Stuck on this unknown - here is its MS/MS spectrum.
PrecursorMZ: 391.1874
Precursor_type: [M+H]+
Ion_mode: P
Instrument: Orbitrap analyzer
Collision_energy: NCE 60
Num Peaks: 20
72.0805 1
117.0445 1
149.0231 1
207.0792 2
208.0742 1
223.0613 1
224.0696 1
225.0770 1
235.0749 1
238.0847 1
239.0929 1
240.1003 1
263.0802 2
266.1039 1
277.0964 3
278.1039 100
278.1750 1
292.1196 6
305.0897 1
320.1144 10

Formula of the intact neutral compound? C21H22N6O2. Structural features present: amide, methoxy, benzene ring, pyrrolidine, pyrazole. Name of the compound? 3-[9-(4-METHOXYPHENYL)PYRAZOLO[1,5-A][1,2,4]TRIAZOLO[3,4-C]PYRAZIN-3-YL]-1-(1-PYRROLIDINYL)-1-PROPANONE. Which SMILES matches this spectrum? COc1ccc(-c2cc3c4nnc(CCC(=O)N5CCCC5)n4ccn3n2)cc1.
